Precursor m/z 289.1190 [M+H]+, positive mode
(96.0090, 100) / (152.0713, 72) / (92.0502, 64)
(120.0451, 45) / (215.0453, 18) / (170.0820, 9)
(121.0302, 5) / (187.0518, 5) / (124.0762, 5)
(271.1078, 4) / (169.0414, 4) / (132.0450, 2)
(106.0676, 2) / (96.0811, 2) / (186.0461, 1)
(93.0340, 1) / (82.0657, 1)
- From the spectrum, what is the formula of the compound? C15H16N2O4
- Annotated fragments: 215.0453 C11H7N2O3+, 152.0713 C8H10NO2+, 120.0451 C7H6NO+, 96.0090 C4H2NO2+, 92.0502 C6H6N+
- What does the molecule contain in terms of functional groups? carboxylic acid; amide; benzene ring
- Annotation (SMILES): CC(C)(C)c1nc(C(=O)Nc2cccc(C(=O)O)c2)co1
- Known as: 3-(2-tert-butyl-1,3-oxazole-4-amido)benzoic acid
- MS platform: Bruker timsTOF Pro 2
- CE: 40 eV
